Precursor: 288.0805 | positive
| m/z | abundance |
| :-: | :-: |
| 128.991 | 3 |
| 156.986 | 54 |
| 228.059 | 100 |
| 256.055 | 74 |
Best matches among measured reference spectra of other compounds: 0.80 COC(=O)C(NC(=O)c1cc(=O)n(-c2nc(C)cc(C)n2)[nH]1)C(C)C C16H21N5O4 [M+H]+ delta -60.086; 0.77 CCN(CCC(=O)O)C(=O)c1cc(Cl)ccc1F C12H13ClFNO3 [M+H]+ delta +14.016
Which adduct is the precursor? [M+H]+
What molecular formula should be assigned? C13H15ClFNO3
Label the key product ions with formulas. 256.055 C12H12ClFNO2+; 228.059 C11H12ClFNO+; 156.986 C7H3ClFO+
Candidate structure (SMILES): COC(=O)C(C)(C)CNC(=O)c1cccc(F)c1Cl
Compound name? methyl 3-[(2-chloro-3-fluorophenyl)formamido]-2,2-dimethylpropanoate
Instrument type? Bruker timsTOF Pro 2
Which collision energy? 20 eV
